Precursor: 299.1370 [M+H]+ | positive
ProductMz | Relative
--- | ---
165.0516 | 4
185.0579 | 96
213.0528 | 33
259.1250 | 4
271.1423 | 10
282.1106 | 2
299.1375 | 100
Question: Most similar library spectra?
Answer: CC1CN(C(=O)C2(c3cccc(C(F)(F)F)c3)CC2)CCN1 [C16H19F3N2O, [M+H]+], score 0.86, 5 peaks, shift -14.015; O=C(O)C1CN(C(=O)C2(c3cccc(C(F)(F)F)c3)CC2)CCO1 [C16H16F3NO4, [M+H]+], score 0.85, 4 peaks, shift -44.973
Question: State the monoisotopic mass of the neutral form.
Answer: 298.1293
Question: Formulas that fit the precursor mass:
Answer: C17H21ClF2 (-0.9 ppm), C15H17F3N2O (+1.4 ppm), C14H28Cl2S (+2.8 ppm), C12H19ClN6O (-3.9 ppm), C8H20FN6O3P (-7.1 ppm); 32 CHNOPSFCl formulas within 10 ppm
Question: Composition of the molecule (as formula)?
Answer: C15H17F3N2O
Question: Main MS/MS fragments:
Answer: 271.1423 C14H18F3N2+; 259.1250 C15H16FN2O+; 213.0528 C11H8F3O+; 185.0579 C10H8F3+
Question: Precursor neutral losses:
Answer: CO (carbon monoxide) to 271.1423
Question: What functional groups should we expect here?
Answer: amide, primary amine, benzene ring, pyrrolidine, trifluoromethyl
Question: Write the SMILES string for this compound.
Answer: NC1CCN(C(=O)C2(c3cccc(C(F)(F)F)c3)CC2)C1
Question: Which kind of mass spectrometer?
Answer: Bruker timsTOF Pro 2
Question: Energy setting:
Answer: 20 eV
Question: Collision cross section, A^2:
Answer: 164.4
